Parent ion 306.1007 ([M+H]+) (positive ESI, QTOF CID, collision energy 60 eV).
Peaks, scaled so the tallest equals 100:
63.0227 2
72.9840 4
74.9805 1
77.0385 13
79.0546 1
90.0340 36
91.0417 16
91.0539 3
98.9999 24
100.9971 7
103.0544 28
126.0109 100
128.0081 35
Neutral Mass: 305.0931
Candidate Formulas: C15H16ClN3O2 (+1.0 ppm), C13H20FNO2S2 (+4.8 ppm), C11H22Cl2FNO3 (-8.7 ppm); 50 CHNOPSFCl formulas within 10 ppm
Formula: C15H16ClN3O2
Groups: alcohol, urea, benzene ring, pyridine, aryl chloride
Smiles: O=C(NCc1ccc(Cl)cn1)NC(CO)c1ccccc1
